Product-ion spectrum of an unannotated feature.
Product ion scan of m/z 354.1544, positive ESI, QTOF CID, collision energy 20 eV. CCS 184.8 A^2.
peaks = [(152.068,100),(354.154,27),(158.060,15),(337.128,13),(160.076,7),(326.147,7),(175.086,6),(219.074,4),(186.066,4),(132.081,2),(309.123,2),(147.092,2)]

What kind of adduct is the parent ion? [M+H]+. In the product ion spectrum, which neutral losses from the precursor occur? H3N (ammonia) to 337.128. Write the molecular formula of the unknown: C16H18F3N5O. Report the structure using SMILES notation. C1CC(C(F)(F)F)N(C(=O)c2cn(-c3cccc(C)c3)nn2)CC1N.
